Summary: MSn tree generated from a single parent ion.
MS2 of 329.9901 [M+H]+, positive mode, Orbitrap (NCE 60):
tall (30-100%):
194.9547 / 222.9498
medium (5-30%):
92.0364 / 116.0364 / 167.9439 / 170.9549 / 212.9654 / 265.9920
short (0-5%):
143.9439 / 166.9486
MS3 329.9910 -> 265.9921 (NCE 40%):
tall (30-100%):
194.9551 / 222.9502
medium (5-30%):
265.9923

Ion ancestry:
C11H13BrN3O2S+ -(CH4OS)-> C10H9BrN3O+
formula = C11H12BrN3O2S
smiles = C[S+]([O-])CCNC(=O)c1ccc2c(Br)cnn2c1
